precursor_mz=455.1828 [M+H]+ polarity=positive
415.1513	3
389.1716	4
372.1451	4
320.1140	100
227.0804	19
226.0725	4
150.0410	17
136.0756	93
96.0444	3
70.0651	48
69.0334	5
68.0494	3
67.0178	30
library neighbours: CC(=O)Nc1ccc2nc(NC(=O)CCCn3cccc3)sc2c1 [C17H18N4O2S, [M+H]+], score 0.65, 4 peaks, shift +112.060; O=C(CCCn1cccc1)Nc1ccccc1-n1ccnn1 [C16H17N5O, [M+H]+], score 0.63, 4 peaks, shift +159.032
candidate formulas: C25H22N6O3 (+0.4 ppm), C14H33ClFN4O7P (-0.9 ppm), C19H29F3N2O5S (+1.3 ppm), C19H28Cl2N8O (-1.7 ppm), C17H31F4O7P (+2.6 ppm); 118 CHNOPSFCl formulas within 5 ppm
formula: C25H22N6O3
precursor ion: C25H23N6O3+
fragments: 320.1140 C17H14N5O2+; 150.0410 C5H4N5O+; 136.0756 C8H10NO+; 70.0651 C4H8N+; 67.0178 C4H3O+
rdbe: 18
smiles: CC#CC(=O)N1CCC(n2c(=O)n(-c3ccc(Oc4ccccc4)cc3)c3c(N)ncnc32)C1
name: Tirabrutinib
instrument: Orbitrap ID-X
collision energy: NCE 45%
